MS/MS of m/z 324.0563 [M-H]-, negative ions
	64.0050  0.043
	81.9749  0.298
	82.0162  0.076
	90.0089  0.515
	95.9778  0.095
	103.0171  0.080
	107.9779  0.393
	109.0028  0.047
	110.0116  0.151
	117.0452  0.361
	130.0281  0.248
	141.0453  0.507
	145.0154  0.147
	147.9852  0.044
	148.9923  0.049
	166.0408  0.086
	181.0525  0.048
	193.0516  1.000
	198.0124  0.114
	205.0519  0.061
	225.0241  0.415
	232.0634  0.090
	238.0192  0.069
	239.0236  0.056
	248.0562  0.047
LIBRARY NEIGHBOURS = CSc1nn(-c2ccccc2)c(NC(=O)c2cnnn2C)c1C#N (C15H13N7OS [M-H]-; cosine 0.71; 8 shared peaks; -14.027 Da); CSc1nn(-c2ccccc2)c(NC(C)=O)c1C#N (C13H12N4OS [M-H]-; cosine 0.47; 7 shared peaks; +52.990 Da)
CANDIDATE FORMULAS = C15H11N5O2S (+0.7 ppm), C9H13F2N5O4S (-6.3 ppm), C8H11F3N7O2P (-8.7 ppm), C18H13FNO2P (-9.9 ppm); 81 CHNOPSFCl formulas within 10 ppm
FORMULA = C15H11N5O2S
PRECURSOR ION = C15H10N5O2S-
FRAGMENTS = 225.0241 C11H5N4S-; 205.0519 C12H5N4-; 198.0124 C10H4N3S-; 193.0516 C11H5N4-; 166.0408 C10H4N3-
RDBE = 13
SMILES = CSc1nn(-c2ccccc2)c(NC(=O)c2cocn2)c1C#N
INSTRUMENT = Bruker timsTOF Pro 2
COLLISION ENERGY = 60 eV
CCS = 175.9
